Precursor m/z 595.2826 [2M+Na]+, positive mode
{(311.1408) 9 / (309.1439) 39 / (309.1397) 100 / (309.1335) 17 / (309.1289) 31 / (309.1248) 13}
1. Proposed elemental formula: C17H19FN2O
2. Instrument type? Bruker timsTOF Pro 2
3. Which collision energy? 20 eV
4. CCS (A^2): 245.0
